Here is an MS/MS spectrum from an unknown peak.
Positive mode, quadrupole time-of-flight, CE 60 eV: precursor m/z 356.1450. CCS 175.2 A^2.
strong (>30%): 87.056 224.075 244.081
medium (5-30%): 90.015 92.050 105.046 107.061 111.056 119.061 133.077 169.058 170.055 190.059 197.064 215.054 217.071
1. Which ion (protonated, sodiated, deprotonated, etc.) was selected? [M+H]+
2. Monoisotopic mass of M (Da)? 355.1368
3. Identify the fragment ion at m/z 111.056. C5H7N2O+
4. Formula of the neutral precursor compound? C14H16F3N7O
5. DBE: 9
6. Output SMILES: Cc1c(N2CC(N3CCNC3=O)C2)nn2c(C(F)(F)F)nnc2c1C
